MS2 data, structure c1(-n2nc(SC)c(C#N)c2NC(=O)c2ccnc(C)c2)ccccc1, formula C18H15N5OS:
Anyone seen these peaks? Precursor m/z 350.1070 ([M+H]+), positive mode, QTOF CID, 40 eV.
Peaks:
```text
peak 92.0500 / 64
peak 93.0576 / 100
peak 119.0612 / 4
peak 120.0451 / 63
peak 134.0723 / 7
peak 157.0640 / 5
peak 158.0716 / 6
peak 184.1006 / 7
peak 238.0985 / 18
peak 257.0494 / 3
peak 274.1089 / 5
peak 275.1162 / 4
peak 277.1085 / 3
peak 285.1011 / 8
peak 302.1034 / 3
peak 334.0763 / 4
peak 350.1077 / 14
```
Ion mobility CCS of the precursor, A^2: 185.5
